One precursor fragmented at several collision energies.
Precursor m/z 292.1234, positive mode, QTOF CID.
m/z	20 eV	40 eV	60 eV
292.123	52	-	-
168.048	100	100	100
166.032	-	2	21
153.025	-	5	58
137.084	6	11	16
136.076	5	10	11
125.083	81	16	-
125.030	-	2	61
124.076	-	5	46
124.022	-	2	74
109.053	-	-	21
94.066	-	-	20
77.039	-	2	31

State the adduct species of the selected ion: [M+H]+
Peak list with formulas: 168.048 C8H10NOS+; 166.032 C8H8NOS+; 153.025 C5H5N4S+; 136.076 C8H10NO+; 125.083 C5H9N4+; 125.030 C6H7NS+; 124.076 C7H10NO+; 124.022 C6H6NS+
Deduce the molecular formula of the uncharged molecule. C13H17N5OS
Enter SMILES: C=CCn1c(N)nnc1SCc1cc(OC)c(C)cn1
Putative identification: 5-{[(4-methoxy-5-methylpyridin-2-yl)methyl]sulfanyl}-4-(prop-2-en-1-yl)-4H-1,2,4-triazol-3-amine
